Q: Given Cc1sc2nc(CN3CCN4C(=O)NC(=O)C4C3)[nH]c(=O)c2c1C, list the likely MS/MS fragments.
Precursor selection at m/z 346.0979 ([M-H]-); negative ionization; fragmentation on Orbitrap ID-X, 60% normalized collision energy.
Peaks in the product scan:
Strong (> 30 %): [41.9981; 111.0195; 179.0277; 192.0356; 193.0433; 208.0543]
Medium (5–30 %): [113.0352; 152.0168; 206.0386; 224.0255; 275.0965]
Weak (≤ 5 %): [125.0349; 132.0562; 191.0278; 220.0540; 234.0695]
